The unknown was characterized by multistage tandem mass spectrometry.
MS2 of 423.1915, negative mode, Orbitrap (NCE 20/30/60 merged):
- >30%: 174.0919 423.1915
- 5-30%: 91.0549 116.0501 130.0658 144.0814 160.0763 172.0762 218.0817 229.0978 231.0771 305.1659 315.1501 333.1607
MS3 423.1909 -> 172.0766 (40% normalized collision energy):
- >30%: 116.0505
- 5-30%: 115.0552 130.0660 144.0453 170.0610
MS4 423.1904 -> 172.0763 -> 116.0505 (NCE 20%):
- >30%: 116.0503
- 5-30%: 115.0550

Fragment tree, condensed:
C24H27N2O5- -(C13H17NO4)-> C11H10NO- -(C3H4O)-> C8H6N-
What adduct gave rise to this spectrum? [M-H]-. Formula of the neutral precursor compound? C24H28N2O5. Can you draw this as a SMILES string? CCOC(=O)C(CCc1ccccc1)NC1CCc2ccccc2N(CC(=O)O)C1=O. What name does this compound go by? benazepril.
